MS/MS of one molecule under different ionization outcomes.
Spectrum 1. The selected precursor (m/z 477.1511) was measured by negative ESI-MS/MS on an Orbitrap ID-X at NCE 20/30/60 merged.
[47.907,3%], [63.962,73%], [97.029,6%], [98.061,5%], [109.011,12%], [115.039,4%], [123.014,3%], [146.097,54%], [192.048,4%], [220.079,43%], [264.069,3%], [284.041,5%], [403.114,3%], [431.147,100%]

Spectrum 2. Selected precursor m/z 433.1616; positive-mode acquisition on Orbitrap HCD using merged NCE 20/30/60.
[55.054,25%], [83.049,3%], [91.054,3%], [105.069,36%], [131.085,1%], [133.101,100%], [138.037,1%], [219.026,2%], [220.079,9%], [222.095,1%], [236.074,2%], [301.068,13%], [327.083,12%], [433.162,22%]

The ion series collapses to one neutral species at 432.1529 from 477.1511 as [M+HCOO]-; 432.1543 from 433.1616 as [M+H]+.
Q: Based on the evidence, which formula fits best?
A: C22H28N2O3S2
Q: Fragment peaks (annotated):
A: from the [M+HCOO]- precursor, 431.147 C22H27N2O3S2-, 220.079 C12H14NOS-, 146.097 C10H12N-, 109.011 C6H5S-, 63.962 O2S-
Q: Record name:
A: 5-CYCLOBUTANECARBONYL-N-[1-(4-ETHYLPHENYL)ETHYL]-4H,5H,6H,7H-THIENO[3,2-C]PYRIDINE-2-SULFONAMIDE
Q: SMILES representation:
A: CCc1ccc(C(C)NS(=O)(=O)c2cc3c(s2)CCN(C(=O)C2CCC2)C3)cc1
